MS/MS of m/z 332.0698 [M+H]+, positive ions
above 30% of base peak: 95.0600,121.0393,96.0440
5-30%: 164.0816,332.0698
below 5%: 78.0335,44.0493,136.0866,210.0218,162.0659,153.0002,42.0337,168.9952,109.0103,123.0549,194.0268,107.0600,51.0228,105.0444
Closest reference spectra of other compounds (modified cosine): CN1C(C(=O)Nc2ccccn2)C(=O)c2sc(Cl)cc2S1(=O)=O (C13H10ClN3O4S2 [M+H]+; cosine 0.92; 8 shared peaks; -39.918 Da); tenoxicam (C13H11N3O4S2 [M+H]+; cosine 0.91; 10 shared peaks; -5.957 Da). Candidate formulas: C15H13N3O4S (-0.5 ppm), C10H16F2NO7P (-2.2 ppm), C9H14N7O3PS (+2.7 ppm), C8H19ClN5O3PS (-2.9 ppm); 42 CHNOPSFCl formulas within 5 ppm. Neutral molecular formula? C15H13N3O4S. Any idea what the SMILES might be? CN1C(C(=O)Nc2ccccn2)=C(O)c2ccccc2S1(=O)=O. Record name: piroxicam. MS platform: Orbitrap ID-X. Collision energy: merged NCE 20/30/60.
